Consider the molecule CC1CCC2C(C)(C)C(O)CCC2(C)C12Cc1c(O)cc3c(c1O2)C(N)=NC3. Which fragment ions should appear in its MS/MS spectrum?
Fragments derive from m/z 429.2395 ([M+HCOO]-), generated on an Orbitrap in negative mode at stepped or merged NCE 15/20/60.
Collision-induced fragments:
strong (>30%): 176.0588 383.2315
medium (5-30%): 175.0509
